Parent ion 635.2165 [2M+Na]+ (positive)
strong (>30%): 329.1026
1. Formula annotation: C16H19ClN2O2
2. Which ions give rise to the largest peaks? 329.1026 C16H19ClN2NaO2+
3. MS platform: Bruker timsTOF Pro 2
4. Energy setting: stepped 20/40/60 eV
5. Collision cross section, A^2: 238.2
